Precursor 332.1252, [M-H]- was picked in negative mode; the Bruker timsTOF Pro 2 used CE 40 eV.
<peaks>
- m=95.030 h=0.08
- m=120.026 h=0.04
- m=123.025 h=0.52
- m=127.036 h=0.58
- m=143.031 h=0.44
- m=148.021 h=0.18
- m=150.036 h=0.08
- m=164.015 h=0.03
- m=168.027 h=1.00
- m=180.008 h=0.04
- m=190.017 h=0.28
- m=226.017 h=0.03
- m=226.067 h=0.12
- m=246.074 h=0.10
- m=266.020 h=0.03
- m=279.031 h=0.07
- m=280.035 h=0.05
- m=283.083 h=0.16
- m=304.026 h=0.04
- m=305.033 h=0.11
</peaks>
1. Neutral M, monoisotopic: 333.1352
2. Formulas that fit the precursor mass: C14H24NO6P (-4.9 ppm), C15H24ClNO5 (-5.5 ppm), C10H24ClN3O7 (+6.6 ppm), C16H19F4NO2 (-8.2 ppm), C15H20N5O2P (-9.0 ppm); 54 CHNOPSFCl formulas within 10 ppm
3. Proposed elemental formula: C16H19F4NO2
4. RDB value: 6
5. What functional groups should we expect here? amide, benzene ring
6. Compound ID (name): N-[(3,3-difluorocyclopentyl)methyl]-2-(2-ethoxyphenyl)-2,2-difluoroacetamide
7. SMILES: CCOc1ccccc1C(F)(F)C(=O)NCC1CCC(F)(F)C1
